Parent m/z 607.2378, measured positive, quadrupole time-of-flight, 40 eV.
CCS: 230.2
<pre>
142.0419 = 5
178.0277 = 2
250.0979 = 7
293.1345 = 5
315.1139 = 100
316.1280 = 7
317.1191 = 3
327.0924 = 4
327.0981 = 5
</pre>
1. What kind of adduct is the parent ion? [2M+Na]+
2. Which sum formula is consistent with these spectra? C15H20N2O2S
3. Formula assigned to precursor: C30H40N4NaO4S2+
4. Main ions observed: 315.1139 C15H20N2NaO2S+
